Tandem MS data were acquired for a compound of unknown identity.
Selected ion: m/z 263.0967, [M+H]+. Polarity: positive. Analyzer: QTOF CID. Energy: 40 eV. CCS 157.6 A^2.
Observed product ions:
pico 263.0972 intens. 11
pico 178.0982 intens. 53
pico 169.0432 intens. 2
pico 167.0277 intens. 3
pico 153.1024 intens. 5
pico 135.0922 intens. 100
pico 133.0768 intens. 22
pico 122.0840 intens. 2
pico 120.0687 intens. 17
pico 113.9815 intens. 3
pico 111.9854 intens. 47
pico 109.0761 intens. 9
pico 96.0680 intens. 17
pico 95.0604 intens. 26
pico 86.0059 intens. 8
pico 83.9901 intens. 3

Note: [M+H]+ assumed; M = 263.0967 - 1.0073 = 262.0894 Da.
Formula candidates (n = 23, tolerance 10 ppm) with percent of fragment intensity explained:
C9H15FN4O2S -2.1 ppm, 100%
C12H14N4OS +2.3 ppm, 99%
C10H19N2O2PS -4.1 ppm, 82%
C9H12F2N4O3 +6.4 ppm, 82%
C13H15N2O2P +8.8 ppm, 79%
Rather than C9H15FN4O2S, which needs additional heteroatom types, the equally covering C12H14N4OS is selected (+2.3 ppm, RDBE 8).
Which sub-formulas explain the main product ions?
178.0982 C9H12N3O+, loss of C3H3NS
135.0922 C8H11N2+, loss of C4H4N2OS
133.0768 C8H9N2+, loss of C4H6N2OS
120.0687 C7H8N2+, loss of C5H7N2OS
111.9854 C4H2NOS+, loss of C8H13N3
109.0761 C6H9N2+, loss of C6H6N2OS
96.0680 C5H8N2+, loss of C7H7N2OS
95.0604 C5H7N2+, loss of C7H8N2OS
86.0059 C3H4NS+, loss of C9H11N3O
Which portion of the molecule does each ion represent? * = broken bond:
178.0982 *C(=O)NC1CCc2nc(C)cn2C1
135.0922 *C1CCc2nc(C)cn2C1
133.0768 *C1CCc2nc(C)cn2C1
120.0687 *c1cn2c(n1)CCC(*)C2
The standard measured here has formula C12H14N4OS and structure s1cnc(C(=O)NC2CCc3nc(C)cn3C2)c1.
